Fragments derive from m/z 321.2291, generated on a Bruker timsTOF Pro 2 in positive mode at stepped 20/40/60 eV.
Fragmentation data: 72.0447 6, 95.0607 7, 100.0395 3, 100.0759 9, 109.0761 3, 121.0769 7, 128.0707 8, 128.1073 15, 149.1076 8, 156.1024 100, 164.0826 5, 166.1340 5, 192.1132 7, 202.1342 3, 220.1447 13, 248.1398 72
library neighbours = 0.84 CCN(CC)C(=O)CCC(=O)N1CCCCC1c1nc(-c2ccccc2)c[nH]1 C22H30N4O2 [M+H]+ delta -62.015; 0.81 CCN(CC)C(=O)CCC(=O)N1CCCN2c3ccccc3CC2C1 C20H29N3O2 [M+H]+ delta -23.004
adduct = [M+H]+
formula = C17H28N4O2
neutral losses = C4H11N (diethylamine) to 248.1398
smiles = CCN(CC)C(=O)CCC(=O)N1CCC(c2ccnn2C)CC1
name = N,N-diethyl-4-[4-(1-methyl-1H-pyrazol-5-yl)piperidin-1-yl]-4-oxobutanamide
